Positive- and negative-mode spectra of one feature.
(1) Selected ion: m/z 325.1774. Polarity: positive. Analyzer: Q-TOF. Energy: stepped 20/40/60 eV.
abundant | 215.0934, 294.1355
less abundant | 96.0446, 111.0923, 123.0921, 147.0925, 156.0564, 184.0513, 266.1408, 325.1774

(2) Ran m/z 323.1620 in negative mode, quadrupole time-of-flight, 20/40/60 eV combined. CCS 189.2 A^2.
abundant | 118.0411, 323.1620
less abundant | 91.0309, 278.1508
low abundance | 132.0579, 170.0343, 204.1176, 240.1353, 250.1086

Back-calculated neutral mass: 324.1701 from 325.1774 as [M+H]+; 324.1693 from 323.1620 as [M-H]-.
{"formula": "C17H20N6O", "fragments": "from the [M+H]+ precursor, 294.1355 C16H16N5O+, 266.1408 C15H16N5+, 215.0934 C11H11N4O+, 184.0513 C10H6N3O+, 156.0564 C9H6N3+", "smiles": "Cc1nn(C)c(C)c1C1C(Nc2ccc(C#N)cn2)CC(=O)N1C"}
